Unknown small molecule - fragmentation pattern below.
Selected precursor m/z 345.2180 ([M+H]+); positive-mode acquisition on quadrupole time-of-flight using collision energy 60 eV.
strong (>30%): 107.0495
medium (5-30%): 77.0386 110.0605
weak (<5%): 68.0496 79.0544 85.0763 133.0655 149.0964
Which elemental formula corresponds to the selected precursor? C20H29N2O3+. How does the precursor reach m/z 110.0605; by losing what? C14H21NO2. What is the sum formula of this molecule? C20H28N2O3. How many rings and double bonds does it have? 8. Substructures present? amide, benzene ring. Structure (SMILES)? Cc1noc(C)c1CC(=O)NC(C)CCc1ccc(OC(C)C)cc1.
